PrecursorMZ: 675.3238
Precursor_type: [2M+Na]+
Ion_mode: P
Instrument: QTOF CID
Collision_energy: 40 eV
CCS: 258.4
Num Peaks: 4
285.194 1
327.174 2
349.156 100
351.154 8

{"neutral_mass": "326.1664", "formula": "C16H26N2O3S", "rdbe": "5", "smiles": "CN(C(=O)CN1C2CC3CCC2(CS1(=O)=O)C3(C)C)C1CC1"}
